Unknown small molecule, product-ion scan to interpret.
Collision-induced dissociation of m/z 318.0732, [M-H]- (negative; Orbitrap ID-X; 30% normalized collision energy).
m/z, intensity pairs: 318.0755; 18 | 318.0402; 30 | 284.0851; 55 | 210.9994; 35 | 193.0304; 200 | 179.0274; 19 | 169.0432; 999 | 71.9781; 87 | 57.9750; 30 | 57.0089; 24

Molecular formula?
C15H17N3OS2
Tentative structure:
c1cccc(CNC(=S)NNC(=O)c2csc(CC)c2)c1
Putative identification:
N-benzyl-2-[(5-ethyl-3-thienyl)carbonyl]hydrazinecarbothioamide
